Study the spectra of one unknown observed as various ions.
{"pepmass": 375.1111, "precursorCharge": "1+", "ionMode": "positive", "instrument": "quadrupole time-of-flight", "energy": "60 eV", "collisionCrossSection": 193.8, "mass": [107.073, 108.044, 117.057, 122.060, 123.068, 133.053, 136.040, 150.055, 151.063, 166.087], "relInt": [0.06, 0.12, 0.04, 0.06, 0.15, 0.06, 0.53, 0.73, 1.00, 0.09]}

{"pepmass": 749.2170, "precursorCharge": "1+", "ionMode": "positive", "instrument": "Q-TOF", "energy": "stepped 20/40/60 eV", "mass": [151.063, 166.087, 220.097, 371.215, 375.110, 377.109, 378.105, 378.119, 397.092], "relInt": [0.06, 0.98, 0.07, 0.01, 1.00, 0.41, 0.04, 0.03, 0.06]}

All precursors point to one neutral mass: 374.1038 from 375.1111 as [M+H]+; 374.1049 from 749.2170 as [2M+H]+.
{"formula": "C19H19ClN2O4", "fragments": "from the [M+H]+ precursor, 166.087 C9H12NO2+; 150.055 C8H8NO2+; 136.040 C7H6NO2+; 122.060 C7H8NO+; 108.044 C6H6NO+", "smiles": "COc1ccc(N2CC(C(=O)Nc3ccc(Cl)cc3)CC2=O)c(OC)c1", "name": "N-(4-chlorophenyl)-1-(2,4-dimethoxyphenyl)-5-oxopyrrolidine-3-carboxamide"}
